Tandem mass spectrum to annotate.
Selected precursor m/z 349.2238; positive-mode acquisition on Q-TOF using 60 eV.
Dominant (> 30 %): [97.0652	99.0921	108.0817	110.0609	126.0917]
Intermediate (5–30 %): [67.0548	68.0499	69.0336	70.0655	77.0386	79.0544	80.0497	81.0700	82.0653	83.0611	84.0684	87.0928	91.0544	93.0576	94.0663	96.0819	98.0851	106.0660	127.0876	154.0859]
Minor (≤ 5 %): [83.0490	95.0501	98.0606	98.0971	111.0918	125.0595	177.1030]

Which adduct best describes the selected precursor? [M+H]+. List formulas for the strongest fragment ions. 126.0917 C7H12NO+; 110.0609 C6H8NO+; 108.0817 C7H10N+; 99.0921 C5H11N2+; 97.0652 C6H9O+. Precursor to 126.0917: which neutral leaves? C11H17N3O2. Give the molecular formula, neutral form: C18H28N4O3. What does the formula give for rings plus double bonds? 7. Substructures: amide; secondary amine; tertiary amine; piperazine; pyrrolidine. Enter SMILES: Cc1nc(CN2CCN(C(=O)C34CCOCC3CNC4)CC2)oc1C.
